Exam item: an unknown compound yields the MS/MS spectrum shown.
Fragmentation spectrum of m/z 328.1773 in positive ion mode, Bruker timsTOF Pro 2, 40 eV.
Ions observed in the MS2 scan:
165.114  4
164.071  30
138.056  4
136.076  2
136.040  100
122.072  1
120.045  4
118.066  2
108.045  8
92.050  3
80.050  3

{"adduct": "[M+H]+", "formula": "C17H21N5O2", "smiles": "c1cc(C)nc(OCC)c1C(=O)N1CCN(c2cccnn2)CC1", "name": "3-[4-(2-ethoxy-6-methylpyridine-3-carbonyl)piperazin-1-yl]pyridazine"}
